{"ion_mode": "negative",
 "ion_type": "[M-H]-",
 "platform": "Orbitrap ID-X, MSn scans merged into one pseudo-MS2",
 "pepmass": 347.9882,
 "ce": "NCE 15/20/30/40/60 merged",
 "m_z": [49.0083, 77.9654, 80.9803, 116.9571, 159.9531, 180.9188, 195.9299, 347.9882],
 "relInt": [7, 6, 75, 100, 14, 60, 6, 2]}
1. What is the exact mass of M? 348.9958
2. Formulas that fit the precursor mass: C11H12ClN3O4S2 (-0.9 ppm), C9H8FN5O5S2 (+1.1 ppm), C10H4FN9OS2 (-2.7 ppm), C11H6ClF6NO3 (+4.1 ppm); 58 CHNOPSFCl formulas within 5 ppm
3. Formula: C11H12ClN3O4S2
4. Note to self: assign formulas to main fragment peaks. 195.9299 C4H3ClNO2S2-, 180.9188 C4H2ClO2S2-, 159.9531 C4H2NO2S2-, 116.9571 C4H2ClS-, 80.9803 C4HS-, 77.9654 NO2S-
5. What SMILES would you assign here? Cc1c(C(NS(=O)(=O)c2ccc(Cl)s2)C(=O)O)cnn1C
6. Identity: 2-(5-chlorothiophene-2-sulfonamido)-2-(1,5-dimethyl-1H-pyrazol-4-yl)acetic acid
